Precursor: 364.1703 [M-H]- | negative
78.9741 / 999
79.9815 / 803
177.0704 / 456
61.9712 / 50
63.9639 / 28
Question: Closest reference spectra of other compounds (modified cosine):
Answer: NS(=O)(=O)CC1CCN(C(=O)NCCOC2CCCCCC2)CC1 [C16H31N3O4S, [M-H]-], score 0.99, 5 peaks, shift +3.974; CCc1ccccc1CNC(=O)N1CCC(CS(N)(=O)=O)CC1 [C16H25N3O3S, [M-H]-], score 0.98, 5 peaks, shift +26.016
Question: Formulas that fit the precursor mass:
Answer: C18H27N3O3S (+0.7 ppm), C18H25ClFN5 (-1.8 ppm), C16H29FNO5P (+2.3 ppm), C10H23F4N7O3 (-6.2 ppm), C11H27F3N5O3P (-7.6 ppm); 53 CHNOPSFCl formulas within 10 ppm
Question: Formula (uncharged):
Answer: C18H27N3O3S
Question: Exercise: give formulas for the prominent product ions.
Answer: 177.0704 C6H13N2O2S-, 79.9815 H2NO2S-, 78.9741 HNO2S-, 61.9712 NOS-
Question: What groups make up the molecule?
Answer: sulfonamide; urea; benzene ring; piperidine
Question: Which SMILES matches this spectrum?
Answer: NS(=O)(=O)CC1CCN(C(=O)NCC2CCCc3ccccc32)CC1
Question: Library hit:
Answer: 4-(sulfamoylmethyl)-N-[(1,2,3,4-tetrahydronaphthalen-1-yl)methyl]piperidine-1-carboxamide
Question: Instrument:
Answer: Bruker timsTOF Pro 2
Question: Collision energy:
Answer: 60 eV
Question: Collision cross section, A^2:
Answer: 191.3
